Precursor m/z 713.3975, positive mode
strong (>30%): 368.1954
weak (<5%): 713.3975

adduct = [2M+Na]+
formula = C19H27N3O3
fragments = 368.1954 C19H27N3NaO3+
rdbe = 8
instrument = Bruker timsTOF Pro 2
collision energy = 20 eV
ccs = 264.3
